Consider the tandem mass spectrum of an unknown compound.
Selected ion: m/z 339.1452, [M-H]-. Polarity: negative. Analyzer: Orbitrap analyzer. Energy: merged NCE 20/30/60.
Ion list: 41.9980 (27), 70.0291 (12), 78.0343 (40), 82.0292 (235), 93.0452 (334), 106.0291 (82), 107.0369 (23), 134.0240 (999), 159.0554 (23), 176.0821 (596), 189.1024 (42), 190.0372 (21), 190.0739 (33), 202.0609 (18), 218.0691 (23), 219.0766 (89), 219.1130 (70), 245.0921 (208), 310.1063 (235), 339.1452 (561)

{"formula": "C18H20N4O3", "smiles": "CCOc1ccc(NC(=O)N2CCN(c3cccnc3)C(=O)C2)cc1"}
